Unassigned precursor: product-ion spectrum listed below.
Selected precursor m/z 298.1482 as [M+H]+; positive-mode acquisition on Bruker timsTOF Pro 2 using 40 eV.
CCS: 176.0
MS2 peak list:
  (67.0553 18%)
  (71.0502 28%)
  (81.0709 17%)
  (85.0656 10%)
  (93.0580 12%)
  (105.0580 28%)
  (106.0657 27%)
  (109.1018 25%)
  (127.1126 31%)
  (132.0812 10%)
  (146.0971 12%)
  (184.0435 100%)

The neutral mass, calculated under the [M+H]+ assumption, is 298.1482 - 1.0073 = 297.1409 Da.
Elemental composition C15H23NO3S (+3.6 ppm, RDBE 5), picked from 20 formulas within 10 ppm.
Consistent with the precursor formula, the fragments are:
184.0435 C8H10NO2S+, loss of C7H14O
146.0971 C10H12N+, loss of C5H12O3S
127.1126 C8H15O+, loss of C7H9NO2S
109.1018 C8H13+, loss of C7H11NO3S
106.0657 C7H8N+, loss of C8H16O3S
105.0580 C7H7N+, loss of C8H17O3S
81.0709 C6H9+, loss of C9H15NO3S
71.0502 C4H7O+, loss of C11H17NO2S
67.0553 C5H7+, loss of C10H17NO3S
Fragment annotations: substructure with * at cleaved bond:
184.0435 *CNc1ccc(S(C)(=O)=O)cc1
127.1126 *CCCC1CCCCO1
106.0657 *CNc1ccc(*)cc1
105.0580 *CNc1ccc(*)cc1
Confirmed: CS(=O)(=O)c1ccc(NCCCC2CCCCO2)cc1 (C15H23NO3S).
Any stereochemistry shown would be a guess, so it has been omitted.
